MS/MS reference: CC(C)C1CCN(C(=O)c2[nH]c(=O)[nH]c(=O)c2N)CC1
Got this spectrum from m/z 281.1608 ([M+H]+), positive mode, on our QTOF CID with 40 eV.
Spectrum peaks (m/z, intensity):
| mz | intensity (%) | Ion |
| ---: | ---: | ---: |
| 109.0042 | 3 | C4HN2O2+ |
| 126.0305 | 38 | C4H4N3O2+ |
| 128.1442 | 100 | C8H18N+ |
| 154.0258 | 18 | C5H4N3O3+ |
CCS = 166.9
